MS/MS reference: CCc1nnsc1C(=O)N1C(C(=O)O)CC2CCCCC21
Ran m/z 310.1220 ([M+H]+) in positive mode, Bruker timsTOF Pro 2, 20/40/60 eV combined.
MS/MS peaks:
77.0392|27[C6H5+] 79.0548|97[C6H7+] 81.0704|67[C6H9+] 91.0548|30[C7H7+] 94.0659|27[C6H8N+] 95.0859|55[C7H11+] 105.0704|45[C8H9+] 107.0861|59[C8H11+] 108.0452|27[C6H6NO+] 115.0327|295[C4H7N2S+] 122.0969|91[C8H12N+] 124.1125|72[C8H14N+] 150.0916|156[C9H12NO+] 168.1023|278[C9H14NO2+] 196.0971|86[C10H14NO3+] 310.1228|1000[C14H20N3O3S+]
Ion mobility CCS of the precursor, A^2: 170.2
